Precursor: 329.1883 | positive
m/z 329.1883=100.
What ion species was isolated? [M+H]+. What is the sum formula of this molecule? C17H21FN6. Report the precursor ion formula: C17H22FN6+. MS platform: Orbitrap ID-X. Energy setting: NCE 20%.
